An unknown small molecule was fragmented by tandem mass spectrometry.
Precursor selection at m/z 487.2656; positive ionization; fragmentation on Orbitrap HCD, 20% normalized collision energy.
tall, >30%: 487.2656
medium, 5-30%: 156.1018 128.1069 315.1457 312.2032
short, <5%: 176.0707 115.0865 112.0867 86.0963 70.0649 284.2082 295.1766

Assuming [M+H]+, what neutral mass results? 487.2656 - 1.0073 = 486.2583 Da.
Accurate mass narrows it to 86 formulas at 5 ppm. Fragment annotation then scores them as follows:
C22H36F2N6O2S -1.1 ppm, 100%
C24H34N6O5 -1.5 ppm, 100%
C15H36FN10O5P -1.8 ppm, 98%
Equal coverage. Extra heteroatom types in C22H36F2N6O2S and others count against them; C24H34N6O5 stands (-1.5 ppm, RDBE 11).
Going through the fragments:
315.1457 C16H19N4O3+, loss of C8H16N2O2
312.2032 C14H26N5O3+, loss of C10H9NO2
176.0707 C10H10NO2+, loss of C14H25N5O3
156.1018 C8H14NO2+, loss of C16H21N5O3
128.1069 C7H14NO+, loss of C17H21N5O4
Parts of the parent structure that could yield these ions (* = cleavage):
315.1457 *C(CCCN=C(N)N)C(=O)Nc1ccc2c(C)cc(=O)oc2c1
312.2032 *C(=O)C(CCCN=C(N)N)NC(=O)C(CC(C)C)NC(C)=O
176.0707 *Nc1ccc2c(C)cc(=O)oc2c1
156.1018 *C(=O)C(CC(C)C)NC(C)=O
Solution: Ac-Leu-Arg-AMC (C24H34N6O5), SMILES CC(=O)NC(CC(C)C)C(=O)NC(CCCN=C(N)N)C(=O)Nc1ccc2c(C)cc(=O)oc2c1.
